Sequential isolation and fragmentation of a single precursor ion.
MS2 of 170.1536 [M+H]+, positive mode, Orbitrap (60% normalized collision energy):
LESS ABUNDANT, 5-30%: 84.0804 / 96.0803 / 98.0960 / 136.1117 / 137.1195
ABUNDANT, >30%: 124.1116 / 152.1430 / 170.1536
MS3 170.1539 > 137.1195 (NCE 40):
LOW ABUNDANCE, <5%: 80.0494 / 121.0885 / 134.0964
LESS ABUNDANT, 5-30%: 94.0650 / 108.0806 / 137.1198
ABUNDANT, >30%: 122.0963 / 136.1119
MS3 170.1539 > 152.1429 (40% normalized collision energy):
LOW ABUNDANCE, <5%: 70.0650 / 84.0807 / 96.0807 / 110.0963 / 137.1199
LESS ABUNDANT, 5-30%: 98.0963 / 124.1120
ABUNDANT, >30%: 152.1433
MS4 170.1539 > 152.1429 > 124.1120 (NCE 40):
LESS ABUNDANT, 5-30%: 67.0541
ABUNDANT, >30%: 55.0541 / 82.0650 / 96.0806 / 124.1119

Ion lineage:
C10H20NO+ -(CH5O)-> C9H15N+
C10H20NO+ -(H2O)-> C10H18N+ -(C2H4)-> C8H14N+
Best-fit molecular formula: C10H19NO
What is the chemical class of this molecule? Alkaloids and derivatives / Lupin alkaloids
Proper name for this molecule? Lupinine
Write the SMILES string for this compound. C12CCCCN1CCCC2CO
Dominant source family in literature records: Fabaceae
